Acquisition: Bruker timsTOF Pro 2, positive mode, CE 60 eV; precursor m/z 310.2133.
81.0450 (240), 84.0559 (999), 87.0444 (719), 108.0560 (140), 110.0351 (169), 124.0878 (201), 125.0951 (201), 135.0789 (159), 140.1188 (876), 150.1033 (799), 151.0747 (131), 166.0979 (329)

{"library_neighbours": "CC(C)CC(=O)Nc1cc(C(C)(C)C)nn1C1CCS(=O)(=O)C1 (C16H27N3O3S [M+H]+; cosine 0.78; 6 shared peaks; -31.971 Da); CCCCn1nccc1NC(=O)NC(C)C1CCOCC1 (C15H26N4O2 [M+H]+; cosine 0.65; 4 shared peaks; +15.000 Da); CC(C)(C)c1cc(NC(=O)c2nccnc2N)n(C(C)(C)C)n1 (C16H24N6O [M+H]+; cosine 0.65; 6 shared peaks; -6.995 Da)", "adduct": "[M+H]+", "candidate_formulas": "C16H27N3O3 (+2.5 ppm), C14H32NO4P (-2.8 ppm), C14H29F2N3S (+3.2 ppm), C9H24FN9O2 (+7.5 ppm); 14 CHNOPSFCl formulas within 10 ppm", "formula": "C16H27N3O3", "rdbe": "5", "smiles": "CC(C)(C)c1cc(NC(=O)C2COCCO2)n(C(C)(C)C)n1"}
